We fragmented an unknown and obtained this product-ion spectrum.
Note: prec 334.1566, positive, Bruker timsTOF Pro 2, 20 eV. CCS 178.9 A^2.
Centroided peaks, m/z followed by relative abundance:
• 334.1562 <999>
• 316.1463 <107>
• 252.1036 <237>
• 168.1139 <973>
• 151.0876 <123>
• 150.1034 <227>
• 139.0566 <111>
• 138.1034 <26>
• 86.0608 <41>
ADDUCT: [M+H]+
FORMULA: C17H20FN3O3
SMILES: COc1ccc(CC(=O)NC2CCOC2c2ccnn2C)cc1F
